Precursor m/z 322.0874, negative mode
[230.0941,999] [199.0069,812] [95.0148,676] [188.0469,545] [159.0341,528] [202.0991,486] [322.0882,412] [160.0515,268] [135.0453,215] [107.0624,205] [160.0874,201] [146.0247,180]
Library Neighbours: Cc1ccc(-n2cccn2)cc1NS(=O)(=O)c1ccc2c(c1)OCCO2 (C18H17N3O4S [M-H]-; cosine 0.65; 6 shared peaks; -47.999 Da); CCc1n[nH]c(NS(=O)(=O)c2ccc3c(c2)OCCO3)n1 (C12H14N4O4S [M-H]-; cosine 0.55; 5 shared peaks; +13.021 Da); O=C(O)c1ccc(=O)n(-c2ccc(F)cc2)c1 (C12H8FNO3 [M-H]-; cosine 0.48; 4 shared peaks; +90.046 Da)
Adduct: [M-H]-
Formula: C14H17N3O4S
Groups: sulfonamide; benzene ring; pyrazole
Smiles: CC(C)n1nccc1NS(=O)(=O)c1ccc2c(c1)OCCO2
Instrument: Bruker timsTOF Pro 2
Collision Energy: 40 eV
Ccs: 175.0
